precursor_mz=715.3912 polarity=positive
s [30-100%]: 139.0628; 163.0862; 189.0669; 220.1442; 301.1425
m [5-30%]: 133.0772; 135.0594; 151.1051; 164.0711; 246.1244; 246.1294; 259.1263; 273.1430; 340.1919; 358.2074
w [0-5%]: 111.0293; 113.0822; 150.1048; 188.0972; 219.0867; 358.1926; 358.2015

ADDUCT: [2M+H]+
FORMULA: C17H23N7O2
PRECURSOR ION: C34H47N14O4+
FRAGMENTS: 220.1442 C12H18N3O+; 189.0669 C10H9N2O2+; 163.0862 C9H11N2O+
GROUPS: amide; lactam; imidazole
SMILES: CCn1cnnc1NC(=O)C1CCC(=O)N(C2CC2)C1c1nccn1C
INSTRUMENT: Bruker timsTOF Pro 2
COLLISION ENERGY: 60 eV
CCS: 281.6
